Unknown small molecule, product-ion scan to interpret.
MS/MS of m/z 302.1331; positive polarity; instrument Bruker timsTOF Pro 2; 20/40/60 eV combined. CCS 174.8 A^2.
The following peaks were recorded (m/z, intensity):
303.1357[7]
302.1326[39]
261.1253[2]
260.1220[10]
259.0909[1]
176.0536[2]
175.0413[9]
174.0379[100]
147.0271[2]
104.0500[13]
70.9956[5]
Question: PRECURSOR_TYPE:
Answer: [M+H]+
Question: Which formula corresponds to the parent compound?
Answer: C16H19N3OS
Question: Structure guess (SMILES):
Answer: CC(=O)N1CCN(Cc2csc(-c3ccccc3)n2)CC1
